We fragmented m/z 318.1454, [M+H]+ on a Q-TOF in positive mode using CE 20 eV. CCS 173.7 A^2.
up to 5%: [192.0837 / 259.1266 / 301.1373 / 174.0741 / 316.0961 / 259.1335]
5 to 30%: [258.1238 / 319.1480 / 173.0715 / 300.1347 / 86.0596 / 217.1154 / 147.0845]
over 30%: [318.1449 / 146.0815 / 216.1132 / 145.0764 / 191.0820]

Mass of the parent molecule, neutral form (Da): 317.1376
Determine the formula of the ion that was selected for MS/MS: C16H20N3O4+
Which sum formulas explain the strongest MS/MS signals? 300.1347 C16H18N3O3+; 258.1238 C14H16N3O2+; 216.1132 C12H14N3O+; 173.0715 C10H9N2O+; 146.0815 C6H12NO3+; 145.0764 C9H9N2+; 86.0596 C4H8NO+
Peak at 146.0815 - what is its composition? C6H12NO3+
Loss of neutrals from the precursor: H2O (water) to 300.1347, C2H4O2 (acetic acid) to 258.1238
Determine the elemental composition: C16H19N3O4
Total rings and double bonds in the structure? 9
Moieties: carboxylic acid, amide, benzene ring, morpholine, pyrazole
Please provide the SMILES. C1OCCN(C(=O)Cc2nn(C)c3ccccc23)C1CC(=O)O
